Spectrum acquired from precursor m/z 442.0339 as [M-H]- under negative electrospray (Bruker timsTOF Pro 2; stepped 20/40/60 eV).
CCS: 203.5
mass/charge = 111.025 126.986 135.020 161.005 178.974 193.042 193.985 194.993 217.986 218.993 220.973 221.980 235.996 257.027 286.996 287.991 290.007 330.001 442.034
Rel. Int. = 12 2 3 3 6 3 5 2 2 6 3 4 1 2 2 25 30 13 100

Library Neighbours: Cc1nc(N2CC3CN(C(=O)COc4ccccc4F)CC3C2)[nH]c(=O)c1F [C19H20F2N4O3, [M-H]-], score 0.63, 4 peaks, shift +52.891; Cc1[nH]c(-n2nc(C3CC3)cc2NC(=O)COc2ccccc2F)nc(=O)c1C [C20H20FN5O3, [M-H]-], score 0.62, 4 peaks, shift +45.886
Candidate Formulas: C20H14FN3O4S2 (+0.5 ppm), C10H12F6N5O6P (-4.0 ppm), C18H11FN5O6P (-4.3 ppm), C13H21ClF3NO6S2 (-8.8 ppm); 320 CHNOPSFCl formulas within 10 ppm
Formula: C20H14FN3O4S2
Fragments: 330.001 C14H8N3O3S2-; 178.974 C7H3N2S2-; 111.025 C6H4FO-
Groups: amide, benzene ring, furan, thiophene, thiazole, aryl fluoride
Smiles: O=C(COc1ccccc1F)Nc1nc(-c2cccs2)c(NC(=O)c2ccco2)s1
